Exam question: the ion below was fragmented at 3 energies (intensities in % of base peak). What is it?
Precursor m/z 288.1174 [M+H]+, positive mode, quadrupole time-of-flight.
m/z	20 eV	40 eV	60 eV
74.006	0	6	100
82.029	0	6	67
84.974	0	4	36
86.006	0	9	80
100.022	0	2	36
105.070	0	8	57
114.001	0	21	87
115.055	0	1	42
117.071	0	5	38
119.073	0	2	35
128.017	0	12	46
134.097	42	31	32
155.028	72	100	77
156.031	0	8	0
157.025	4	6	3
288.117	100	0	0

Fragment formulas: 155.028 C6H7N2OS+; 134.097 C9H12N+; 128.017 C5H6NOS+; 119.073 C8H9N+; 117.071 C9H9+; 115.055 C9H7+; 105.070 C8H9+; 100.022 C4H6NS+. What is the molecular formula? C15H17N3OS. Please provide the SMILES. CNc1snc(C)c1C(=O)N1CCc2ccccc2C1.
